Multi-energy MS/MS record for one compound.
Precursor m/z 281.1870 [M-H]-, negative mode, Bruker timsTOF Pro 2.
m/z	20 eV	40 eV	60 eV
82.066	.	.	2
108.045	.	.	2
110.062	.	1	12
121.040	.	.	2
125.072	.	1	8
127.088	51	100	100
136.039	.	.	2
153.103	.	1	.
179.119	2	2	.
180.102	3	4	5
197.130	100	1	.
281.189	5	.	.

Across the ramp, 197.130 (C10H17N2O2-) is the base peak at the low end and 127.088 (C6H11N2O-) at the high end.
1. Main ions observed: 197.130 C10H17N2O2-; 127.088 C6H11N2O-; 110.062 C6H8NO-
2. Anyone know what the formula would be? C15H26N2O3
3. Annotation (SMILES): CCCC(=O)N1CCCCC1C(=O)NC1CC(C)(O)C1
4. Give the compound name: 1-butanoyl-N-[(1r,3s)-3-hydroxy-3-methylcyclobutyl]piperidine-2-carboxamide
